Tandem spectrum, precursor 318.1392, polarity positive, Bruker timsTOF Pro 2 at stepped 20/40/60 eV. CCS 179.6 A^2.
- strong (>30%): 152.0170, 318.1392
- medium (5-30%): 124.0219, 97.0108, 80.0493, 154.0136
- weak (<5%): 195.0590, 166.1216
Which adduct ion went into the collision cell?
[M+H]+
Based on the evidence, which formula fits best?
C15H19N5OS
Calc. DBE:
9
Structure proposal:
CC(C)c1nnc2n1CCN(C(=O)c1csc(C3CC3)n1)C2
What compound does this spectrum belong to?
2-cyclopropyl-4-[3-(propan-2-yl)-5H,6H,7H,8H-[1,2,4]triazolo[4,3-a]pyrazine-7-carbonyl]-1,3-thiazole
